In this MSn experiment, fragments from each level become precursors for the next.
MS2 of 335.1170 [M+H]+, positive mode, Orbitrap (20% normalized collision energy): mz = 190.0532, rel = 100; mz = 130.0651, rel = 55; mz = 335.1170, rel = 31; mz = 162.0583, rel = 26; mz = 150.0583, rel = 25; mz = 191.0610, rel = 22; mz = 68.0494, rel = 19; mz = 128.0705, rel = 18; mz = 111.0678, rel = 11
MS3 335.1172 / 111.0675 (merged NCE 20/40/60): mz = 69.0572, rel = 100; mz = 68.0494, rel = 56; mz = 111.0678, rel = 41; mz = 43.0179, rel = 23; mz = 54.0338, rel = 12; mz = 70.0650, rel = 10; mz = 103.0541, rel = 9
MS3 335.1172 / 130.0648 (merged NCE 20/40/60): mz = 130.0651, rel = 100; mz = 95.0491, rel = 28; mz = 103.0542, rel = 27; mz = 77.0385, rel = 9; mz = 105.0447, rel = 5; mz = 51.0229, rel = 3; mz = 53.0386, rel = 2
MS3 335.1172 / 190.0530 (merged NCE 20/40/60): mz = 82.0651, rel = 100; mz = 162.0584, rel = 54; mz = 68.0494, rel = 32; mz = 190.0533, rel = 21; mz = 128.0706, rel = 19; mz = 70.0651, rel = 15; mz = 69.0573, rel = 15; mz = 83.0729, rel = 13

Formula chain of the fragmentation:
C15H19N4O3S+, minus C9H10N3O2S gives C6H9NO+
C15H19N4O3S+, minus C8H7N3 gives C7H12NO3S+
formula	C15H18N4O3S
smiles	CS(=O)(=O)C1CCN(C(=O)Cn2cc(-c3ccccc3)nn2)C1
